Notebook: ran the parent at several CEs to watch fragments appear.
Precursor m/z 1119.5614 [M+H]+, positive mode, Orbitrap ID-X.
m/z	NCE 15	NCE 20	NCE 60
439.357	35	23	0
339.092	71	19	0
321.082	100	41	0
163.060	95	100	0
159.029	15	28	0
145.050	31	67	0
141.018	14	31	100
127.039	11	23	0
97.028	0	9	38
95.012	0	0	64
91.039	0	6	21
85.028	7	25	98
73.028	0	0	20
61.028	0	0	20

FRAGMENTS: 163.060 C6H11O5+, 159.029 C6H7O5+, 145.050 C6H9O4+, 141.018 C6H5O4+, 127.039 C6H7O3+, 97.028 C5H5O2+, 95.012 C5H3O2+, 91.039 C3H7O3+
FORMULA: C54H86O24
SMILES: CC1(C)CCC2(C(=O)OC3OC(CO)C(O)C(O)C3O)CCC3(C)C(=CCC4C5(C)CCC(OC6OC(C(=O)O)C(OC7OC(CO)C(O)C(O)C7O)C(OC7OC(CO)C(O)C(O)C7O)C6O)C(C)(C)C5CCC43C)C2C1
